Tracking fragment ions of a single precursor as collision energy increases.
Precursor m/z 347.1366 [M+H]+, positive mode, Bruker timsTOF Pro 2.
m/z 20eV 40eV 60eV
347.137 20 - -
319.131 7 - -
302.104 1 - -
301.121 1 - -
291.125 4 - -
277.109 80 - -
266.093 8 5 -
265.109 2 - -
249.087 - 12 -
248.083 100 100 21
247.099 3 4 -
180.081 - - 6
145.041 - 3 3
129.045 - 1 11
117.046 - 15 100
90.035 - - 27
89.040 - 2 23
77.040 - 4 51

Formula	C17H14N8O
Smiles	O=C(NCc1nnn[nH]1)c1nc(-c2ccccc2)n(-c2ccccc2)n1
